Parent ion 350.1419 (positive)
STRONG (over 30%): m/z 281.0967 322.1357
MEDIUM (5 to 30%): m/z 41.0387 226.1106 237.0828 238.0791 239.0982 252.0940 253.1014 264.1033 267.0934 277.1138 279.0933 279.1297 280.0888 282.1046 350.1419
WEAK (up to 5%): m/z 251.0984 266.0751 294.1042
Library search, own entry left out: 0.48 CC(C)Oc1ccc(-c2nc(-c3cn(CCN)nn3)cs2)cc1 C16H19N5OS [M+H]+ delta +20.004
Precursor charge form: [M+H]+
Write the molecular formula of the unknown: C19H16FN5O
Top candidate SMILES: Cc1c(-c2ccc3c(c2)CN(C2CC2)C3=O)nnn1-c1cccnc1F
Library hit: CFMTI
Instrument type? Orbitrap ID-X
Which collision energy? 30% (normalized)
